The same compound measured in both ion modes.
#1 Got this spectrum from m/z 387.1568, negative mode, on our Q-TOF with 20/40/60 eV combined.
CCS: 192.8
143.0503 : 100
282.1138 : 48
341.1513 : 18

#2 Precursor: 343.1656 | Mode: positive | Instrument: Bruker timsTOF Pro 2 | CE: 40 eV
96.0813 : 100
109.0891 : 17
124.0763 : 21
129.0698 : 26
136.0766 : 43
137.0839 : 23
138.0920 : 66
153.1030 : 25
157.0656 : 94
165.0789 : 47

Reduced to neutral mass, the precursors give 342.1586 from 387.1568 as [M+HCOO]-, 342.1583 from 343.1656 as [M+H]+.
formula: C19H22N2O4
fragments: from the [M+H]+ precursor, 165.0789 C9H11NO2+, 157.0656 C11H9O+, 138.0920 C8H12NO+, 136.0766 C8H10NO+, 96.0813 C6H10N+
smiles: NC(=O)CC1(O)CCCN(C(=O)COc2cccc3ccccc23)C1
